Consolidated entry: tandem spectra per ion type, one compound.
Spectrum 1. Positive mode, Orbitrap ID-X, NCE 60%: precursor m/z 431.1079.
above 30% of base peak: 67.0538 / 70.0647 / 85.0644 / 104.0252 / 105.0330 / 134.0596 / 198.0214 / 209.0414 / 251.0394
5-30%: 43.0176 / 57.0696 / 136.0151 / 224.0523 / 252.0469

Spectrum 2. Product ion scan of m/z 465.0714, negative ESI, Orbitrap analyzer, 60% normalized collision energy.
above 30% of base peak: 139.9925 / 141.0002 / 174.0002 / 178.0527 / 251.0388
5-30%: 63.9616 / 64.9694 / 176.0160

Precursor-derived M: 430.1006 from 431.1079 as [M+H]+; 430.1020 from 465.0714 as [M+Cl]-.
Q: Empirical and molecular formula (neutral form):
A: C21H22N2O4S2
Q: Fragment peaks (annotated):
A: from the [M+Cl]- precursor, 251.0388 C12H11O4S-
Q: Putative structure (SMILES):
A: CN(CC1CCCO1)S(=O)(=O)c1ccc(C(=O)Nc2ccc3sccc3c2)cc1
